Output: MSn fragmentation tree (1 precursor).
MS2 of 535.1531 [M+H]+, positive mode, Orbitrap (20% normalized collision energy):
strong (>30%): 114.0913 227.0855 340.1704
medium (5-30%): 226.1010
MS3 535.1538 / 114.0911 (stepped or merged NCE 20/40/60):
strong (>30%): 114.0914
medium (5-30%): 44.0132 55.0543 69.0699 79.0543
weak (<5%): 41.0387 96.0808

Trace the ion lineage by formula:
C20H31N4O9S2+, minus C14H19N3O8S2 gives C6H12NO+
Which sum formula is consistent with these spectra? C20H30N4O9S2
SMILES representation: C1(=O)CC(S(=O)(=O)O)C(=O)N1OC(=O)CCCCCNC(=O)CCCCC1SCC2NC(=O)NC21
Identify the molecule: Sulfo-nhs-LC-biotin
